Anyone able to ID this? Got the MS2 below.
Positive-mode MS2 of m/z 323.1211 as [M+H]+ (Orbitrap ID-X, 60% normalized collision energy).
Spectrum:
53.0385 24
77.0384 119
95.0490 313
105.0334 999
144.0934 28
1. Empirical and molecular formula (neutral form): C19H18N2OS
2. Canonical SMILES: Cc1cc(C)c(-c2csc(NC(=O)c3ccccc3)n2)c(C)c1
3. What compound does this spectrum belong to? INH6
